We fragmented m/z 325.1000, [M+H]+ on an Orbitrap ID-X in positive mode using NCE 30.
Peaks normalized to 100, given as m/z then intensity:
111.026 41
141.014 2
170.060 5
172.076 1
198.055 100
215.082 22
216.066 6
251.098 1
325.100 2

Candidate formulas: C18H16N2O2S (-1.6 ppm), C11H13FN8OS (+3.1 ppm), C26H12 (-3.6 ppm); 36 CHNOPSFCl formulas within 5 ppm
Suggest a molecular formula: C18H16N2O2S
Molecular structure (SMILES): O=C(NCCc1cccs1)c1cccc(Oc2ccccn2)c1
Known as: 3-(pyridin-2-yloxy)-N-[2-(thiophen-2-yl)ethyl]benzamide
